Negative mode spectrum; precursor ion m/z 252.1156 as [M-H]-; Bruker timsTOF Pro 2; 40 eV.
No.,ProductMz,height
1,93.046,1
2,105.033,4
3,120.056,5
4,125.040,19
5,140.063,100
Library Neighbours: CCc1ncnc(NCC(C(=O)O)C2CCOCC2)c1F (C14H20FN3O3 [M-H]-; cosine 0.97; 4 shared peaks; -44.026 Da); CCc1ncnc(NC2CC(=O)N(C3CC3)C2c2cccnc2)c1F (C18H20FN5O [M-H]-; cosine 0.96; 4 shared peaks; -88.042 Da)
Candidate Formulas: C12H16FN3O2 (+0.9 ppm), C15H15N3O (+5.4 ppm), C10H21FNO3P (-5.7 ppm), C12H19N3OS (-7.9 ppm); 10 CHNOPSFCl formulas within 10 ppm
Formula: C12H16FN3O2
Smiles: c1nc(CC)c(F)c(NC2CCCC2C(=O)O)n1
Name: rac-(1R,2S)-2-[(6-ethyl-5-fluoropyrimidin-4-yl)amino]cyclopentane-1-carboxylic acid
